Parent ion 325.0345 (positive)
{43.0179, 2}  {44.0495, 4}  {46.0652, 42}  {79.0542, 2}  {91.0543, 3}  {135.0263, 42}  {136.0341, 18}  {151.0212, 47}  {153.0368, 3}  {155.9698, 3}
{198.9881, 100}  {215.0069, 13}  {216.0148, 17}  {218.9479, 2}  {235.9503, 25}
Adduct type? [M+H]+. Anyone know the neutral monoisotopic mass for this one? 324.0272. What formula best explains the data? C10H16N2O4S3. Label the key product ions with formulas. 198.9881 C8H7O2S2+; 135.0263 C8H7S+; 46.0652 C2H8N+. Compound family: Organoheterocyclic compounds > Thiophenes > 2,3,5-trisubstituted thiophenes. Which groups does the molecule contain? sulfone, secondary amine, sulfonamide, thiophene. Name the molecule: dorzolamide. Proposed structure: CCNC1CC(C)S(=O)(=O)c2sc(S(N)(=O)=O)cc21. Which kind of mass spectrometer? Orbitrap ID-X. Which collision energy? NCE 30.
